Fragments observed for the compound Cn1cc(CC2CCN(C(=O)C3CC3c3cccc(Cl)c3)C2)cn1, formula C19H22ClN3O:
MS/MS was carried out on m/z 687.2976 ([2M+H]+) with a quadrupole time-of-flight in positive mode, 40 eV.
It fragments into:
166.1336   404 [C9H16N3+]
166.1381   52
179.0277   27 [C10H8ClO+]
192.1149   34
344.1519   1000 [C19H23ClN3O+]
CCS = 258.4
